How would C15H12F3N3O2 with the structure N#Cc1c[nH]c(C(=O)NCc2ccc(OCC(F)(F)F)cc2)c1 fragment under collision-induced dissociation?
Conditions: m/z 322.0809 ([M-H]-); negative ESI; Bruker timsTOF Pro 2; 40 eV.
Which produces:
89.015  2, 90.023  100, 91.031  73, 116.026  3, 118.018  57, 120.046  67, 194.072  7, 238.062  21, 239.070  9, 322.079  3
Collision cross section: 179.5
